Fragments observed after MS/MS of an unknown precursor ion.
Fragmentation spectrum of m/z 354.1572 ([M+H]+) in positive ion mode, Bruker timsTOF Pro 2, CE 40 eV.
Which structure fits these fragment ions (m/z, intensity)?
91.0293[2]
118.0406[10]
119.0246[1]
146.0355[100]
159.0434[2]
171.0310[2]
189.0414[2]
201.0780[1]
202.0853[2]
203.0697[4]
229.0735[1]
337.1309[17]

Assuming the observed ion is [M+H]+, M is 354.1572 - 1.0073 = 353.1499 Da.
Got 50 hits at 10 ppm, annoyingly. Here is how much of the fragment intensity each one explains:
C15H20FN5O4 0.0 ppm, 100%
C16H24N3O4P -1.5 ppm, 100%
C17H24ClN3O3 -2.0 ppm, 100%
C18H19N5O3 +3.2 ppm, 100%
Fragment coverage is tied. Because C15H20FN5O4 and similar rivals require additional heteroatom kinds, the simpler C18H19N5O3 is chosen (+3.2 ppm; RDBE 12).
Key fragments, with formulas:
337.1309 C18H17N4O3+, loss of ammonia (H3N)
146.0355 C7H4N3O+, loss of C11H16N2O2
118.0406 C6H4N3+, loss of C12H16N2O3
For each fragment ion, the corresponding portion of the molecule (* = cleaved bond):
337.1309 *C(=O)c1cnn2c(C(=O)NC(C)COc3cccc(C)c3)ccnc12
118.0406 *c1cnn2c(*)ccnc12
These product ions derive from Cc1cccc(OCC(C)NC(=O)c2ccnc3c(C(N)=O)cnn23)c1, molecular formula C18H19N5O3.
